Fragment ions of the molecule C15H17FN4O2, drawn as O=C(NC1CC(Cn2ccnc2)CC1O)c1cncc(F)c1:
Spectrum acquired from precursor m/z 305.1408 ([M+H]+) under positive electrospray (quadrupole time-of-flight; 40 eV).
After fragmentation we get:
m/z	INTENSITY %	ion
69.0455	20.3	C3H5N2+
76.0188	2.7
77.0393	9.2
79.0549	18.9
96.0250	53.6	C5H3FN+
97.0654	26.3	C6H9O+
124.0198	100.0	C6H3FNO+
141.0462	25.7	C6H6FN2O+
